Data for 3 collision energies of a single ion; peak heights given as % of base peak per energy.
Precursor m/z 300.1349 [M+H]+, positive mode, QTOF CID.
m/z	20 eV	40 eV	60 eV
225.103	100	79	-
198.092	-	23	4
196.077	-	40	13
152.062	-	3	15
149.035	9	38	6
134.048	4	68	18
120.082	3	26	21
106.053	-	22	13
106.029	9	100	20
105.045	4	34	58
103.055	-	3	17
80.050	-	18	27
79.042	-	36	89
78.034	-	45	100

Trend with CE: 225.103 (C14H13N2O+) dominant early, 78.034 (C5H4N+) dominant late.
Fragmentation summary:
225.103 C14H13N2O+; 134.048 C7H6N2O+; 120.082 C8H10N+; 106.053 C6H6N2+; 106.029 C6H4NO+; 105.045 C6H5N2+; 103.055 C8H7+; 80.050 C5H6N+
State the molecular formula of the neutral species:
C16H17N3O3
Proposed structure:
CONC(=O)C(Cc1ccccc1)NC(=O)c1cccnc1
